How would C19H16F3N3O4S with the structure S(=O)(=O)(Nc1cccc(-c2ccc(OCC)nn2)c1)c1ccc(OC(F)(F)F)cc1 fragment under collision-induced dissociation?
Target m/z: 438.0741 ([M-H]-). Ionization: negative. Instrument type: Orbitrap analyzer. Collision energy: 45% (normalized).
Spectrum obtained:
410.0425 = 999 (C17H11F3N3O4S-); 84.9902 = 590 (CF3O-); 438.0740 = 323 (C19H15F3N3O4S-); 214.0980 = 161 (C12H12N3O-); 346.0804 = 119; 186.0667 = 90 (C10H8N3O-); 340.0255 = 84; 305.1165 = 79; 224.9832 = 72; 277.0851 = 64; 185.0591 = 48; 381.0283 = 44; 353.0341 = 43; 374.1121 = 42; 260.0819 = 42; 213.0905 = 32
